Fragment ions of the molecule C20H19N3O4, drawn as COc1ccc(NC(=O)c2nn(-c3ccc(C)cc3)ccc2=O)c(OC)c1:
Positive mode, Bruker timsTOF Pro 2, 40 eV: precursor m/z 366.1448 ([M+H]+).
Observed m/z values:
130.066 255
131.073 166
138.056 42 C7H8NO2+
142.053 233 C9H6N2+
153.079 57 C8H11NO2+
157.076 130 C10H9N2+
158.061 34
159.068 568
162.056 63 C9H8NO2+
174.043 37
185.072 999 C11H9N2O+
189.066 186
199.087 45
213.067 79 C12H9N2O2+
333.112 89 C19H15N3O3+
348.136 442 C20H18N3O3+
